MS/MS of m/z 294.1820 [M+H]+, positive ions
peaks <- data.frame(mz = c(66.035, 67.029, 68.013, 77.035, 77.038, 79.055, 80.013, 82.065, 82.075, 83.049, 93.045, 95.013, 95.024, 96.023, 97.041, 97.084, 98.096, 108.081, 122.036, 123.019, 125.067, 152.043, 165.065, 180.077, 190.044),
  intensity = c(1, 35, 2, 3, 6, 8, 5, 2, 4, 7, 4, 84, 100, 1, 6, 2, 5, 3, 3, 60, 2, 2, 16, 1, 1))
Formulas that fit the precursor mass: C15H23N3O3 (+2.7 ppm), C10H24ClN7O (+5.6 ppm), C15H26ClF2N (+8.7 ppm), C12H27N3O3S (-8.8 ppm), C10H21F2N7O (-9.7 ppm); 14 CHNOPSFCl formulas within 10 ppm. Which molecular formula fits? C15H23N3O3. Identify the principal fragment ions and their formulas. 165.065 C8H9N2O2+, 123.019 C5H3N2O2+, 98.096 C6H12N+, 97.041 C4H5N2O+, 95.024 C4H3N2O+, 83.049 C5H7O+, 79.055 C6H7+, 67.029 C3H3N2+. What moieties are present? amide. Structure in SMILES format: CCCn1nc(C(=O)N(CC)CC2CCOC2)ccc1=O. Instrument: Bruker timsTOF Pro 2. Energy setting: 60 eV. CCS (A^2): 169.0.
